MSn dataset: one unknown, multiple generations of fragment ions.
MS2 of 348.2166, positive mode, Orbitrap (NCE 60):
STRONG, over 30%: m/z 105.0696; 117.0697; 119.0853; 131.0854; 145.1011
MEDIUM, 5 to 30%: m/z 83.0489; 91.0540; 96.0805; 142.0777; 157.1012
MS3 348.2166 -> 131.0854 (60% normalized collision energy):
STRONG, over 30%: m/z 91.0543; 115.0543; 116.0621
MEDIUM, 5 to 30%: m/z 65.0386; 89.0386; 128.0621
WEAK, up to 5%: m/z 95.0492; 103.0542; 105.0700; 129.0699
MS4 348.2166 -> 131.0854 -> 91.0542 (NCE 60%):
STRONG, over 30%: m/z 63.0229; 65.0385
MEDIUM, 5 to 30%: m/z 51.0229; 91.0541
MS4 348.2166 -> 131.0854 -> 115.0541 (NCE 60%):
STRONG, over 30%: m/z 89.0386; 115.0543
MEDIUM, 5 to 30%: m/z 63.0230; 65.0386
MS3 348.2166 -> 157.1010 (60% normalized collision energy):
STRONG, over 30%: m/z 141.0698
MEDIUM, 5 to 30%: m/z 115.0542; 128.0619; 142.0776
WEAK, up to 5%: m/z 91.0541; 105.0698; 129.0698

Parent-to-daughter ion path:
C20H30NO4+ -(C10H19NO4)-> C10H11+ -(C3H4)-> C7H7+
C20H30NO4+ -(C10H19NO4)-> C10H11+ -(CH4)-> C9H7+
C20H30NO4+ -(C8H17NO4)-> C12H13+
{"adduct": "[M+H]+", "formula": "C20H29NO4", "smiles": "C(=O)(N1CCC(O)(COC)CC1)C1(c2ccc(C)cc2)CCOCC1"}
